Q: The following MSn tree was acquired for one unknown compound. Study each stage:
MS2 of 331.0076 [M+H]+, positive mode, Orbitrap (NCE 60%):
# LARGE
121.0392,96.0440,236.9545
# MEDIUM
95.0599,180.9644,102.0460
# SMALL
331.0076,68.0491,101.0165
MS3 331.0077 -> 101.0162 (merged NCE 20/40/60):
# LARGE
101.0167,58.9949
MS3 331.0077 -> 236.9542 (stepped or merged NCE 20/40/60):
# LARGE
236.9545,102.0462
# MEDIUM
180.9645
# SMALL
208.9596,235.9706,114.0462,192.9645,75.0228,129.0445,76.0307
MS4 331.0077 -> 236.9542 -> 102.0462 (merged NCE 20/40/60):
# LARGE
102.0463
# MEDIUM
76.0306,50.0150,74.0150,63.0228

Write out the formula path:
C15H12BrN2O2+ -(C5H6N2)-> C10H6BrO2+ -(C2BrO2)-> C8H6+
Question: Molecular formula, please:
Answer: C15H11BrN2O2
Question: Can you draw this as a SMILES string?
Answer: Cc1c(C(=O)Nc2cccnc2)oc2ccc(Br)cc12
